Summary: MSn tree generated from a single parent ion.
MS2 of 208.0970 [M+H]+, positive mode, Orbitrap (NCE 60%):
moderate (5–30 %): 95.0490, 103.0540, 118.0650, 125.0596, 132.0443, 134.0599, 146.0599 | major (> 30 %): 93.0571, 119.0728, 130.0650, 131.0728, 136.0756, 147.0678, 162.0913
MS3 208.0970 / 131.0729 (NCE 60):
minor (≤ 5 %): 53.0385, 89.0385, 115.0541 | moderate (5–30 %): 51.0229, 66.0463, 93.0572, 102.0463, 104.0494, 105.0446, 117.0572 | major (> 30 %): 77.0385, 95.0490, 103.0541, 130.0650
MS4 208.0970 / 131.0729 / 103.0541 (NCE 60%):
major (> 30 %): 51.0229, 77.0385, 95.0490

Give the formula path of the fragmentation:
C11H14NO3+, minus C2H5O3 gives C9H9N+, minus CH2N gives C8H7+
- Chemical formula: C11H13NO3
- SMILES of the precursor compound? c12cc(OC)ccc1CCC(C(=O)O)N2
